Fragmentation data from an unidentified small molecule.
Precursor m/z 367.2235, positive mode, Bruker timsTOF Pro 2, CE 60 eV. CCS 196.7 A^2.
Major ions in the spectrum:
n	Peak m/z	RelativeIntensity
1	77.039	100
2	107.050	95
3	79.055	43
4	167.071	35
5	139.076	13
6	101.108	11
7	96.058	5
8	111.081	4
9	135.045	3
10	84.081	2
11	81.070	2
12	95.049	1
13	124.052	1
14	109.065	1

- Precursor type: [M+H]+
- Molecular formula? C19H30N2O5
- Structure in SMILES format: COC(=O)c1oc(C(C)N2CCN(C(=O)OC(C)(C)C)C(C)C2)cc1C
- Name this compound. tert-butyl 4-{1-[5-(methoxycarbonyl)-4-methylfuran-2-yl]ethyl}-2-methylpiperazine-1-carboxylate
